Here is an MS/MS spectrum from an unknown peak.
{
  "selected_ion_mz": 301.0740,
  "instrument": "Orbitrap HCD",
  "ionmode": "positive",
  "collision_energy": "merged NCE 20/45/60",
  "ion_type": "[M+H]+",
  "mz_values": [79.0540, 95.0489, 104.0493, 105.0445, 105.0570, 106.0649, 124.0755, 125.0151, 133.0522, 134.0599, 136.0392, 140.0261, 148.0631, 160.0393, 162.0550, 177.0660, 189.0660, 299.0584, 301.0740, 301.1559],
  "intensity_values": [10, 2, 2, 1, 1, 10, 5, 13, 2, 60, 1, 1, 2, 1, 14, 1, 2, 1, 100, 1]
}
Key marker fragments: 125.0151 = chlorobenzyl. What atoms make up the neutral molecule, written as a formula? C16H13ClN2O2. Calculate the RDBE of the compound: 11. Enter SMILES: Cc1ccc2oc(C(=O)NCc3ccc(Cl)cc3)cc2n1.
